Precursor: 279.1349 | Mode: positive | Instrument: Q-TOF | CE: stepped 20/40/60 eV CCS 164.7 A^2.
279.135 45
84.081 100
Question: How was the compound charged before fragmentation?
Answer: [M+H]+
Question: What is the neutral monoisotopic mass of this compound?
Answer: 278.1267
Question: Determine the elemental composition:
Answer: C14H18N2O4
Question: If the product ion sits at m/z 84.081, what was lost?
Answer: C9H9NO4
Question: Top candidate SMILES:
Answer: O=C(O)C1c2ccoc2CCN1C(=O)CN1CCCC1
Question: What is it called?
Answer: 5-[2-(pyrrolidin-1-yl)acetyl]-4H,5H,6H,7H-furo[3,2-c]pyridine-4-carboxylic acid
